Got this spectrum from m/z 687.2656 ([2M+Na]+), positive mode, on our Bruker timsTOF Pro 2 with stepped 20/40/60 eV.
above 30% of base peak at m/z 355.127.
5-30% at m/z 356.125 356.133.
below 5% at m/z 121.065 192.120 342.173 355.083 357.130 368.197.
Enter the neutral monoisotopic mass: 332.1372
Determine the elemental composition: C17H20N2O5
Annotate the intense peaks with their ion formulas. 355.127 C17H20N2NaO5+
Putative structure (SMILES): c1(C(=O)O)cc(CNC(=O)CCc2c(C)noc2C)ccc1OC
Identify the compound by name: 5-{[3-(3,5-dimethyl-1,2-oxazol-4-yl)propanamido]methyl}-2-methoxybenzoic acid
